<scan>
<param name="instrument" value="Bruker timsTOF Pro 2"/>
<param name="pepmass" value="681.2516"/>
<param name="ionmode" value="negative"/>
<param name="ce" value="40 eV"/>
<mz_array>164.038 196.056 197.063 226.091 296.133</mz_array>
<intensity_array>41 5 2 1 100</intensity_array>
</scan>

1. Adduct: [2M-H]-
2. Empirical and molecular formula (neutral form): C16H23NO5S
3. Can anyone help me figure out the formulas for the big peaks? 296.133 C15H22NO3S-, 196.056 C10H12O2S-, 164.038 C5H10NO3S-
4. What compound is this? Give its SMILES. Cc1cc(C)c(S(=O)(=O)N(C)C2CCOC2)c(C)c1CC(=O)O
5. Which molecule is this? 2-{2,4,6-trimethyl-3-[methyl(oxolan-3-yl)sulfamoyl]phenyl}acetic acid
